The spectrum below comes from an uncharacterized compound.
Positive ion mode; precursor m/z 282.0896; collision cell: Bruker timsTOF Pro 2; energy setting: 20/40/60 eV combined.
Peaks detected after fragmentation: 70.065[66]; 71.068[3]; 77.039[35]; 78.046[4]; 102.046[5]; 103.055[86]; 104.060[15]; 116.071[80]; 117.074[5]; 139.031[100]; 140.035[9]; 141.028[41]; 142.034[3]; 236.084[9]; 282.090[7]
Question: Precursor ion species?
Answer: [M+H]+
Question: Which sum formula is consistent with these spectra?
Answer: C14H16ClNO3
Question: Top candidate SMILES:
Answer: CC(C(=O)N1CCCC1C(=O)O)c1cccc(Cl)c1
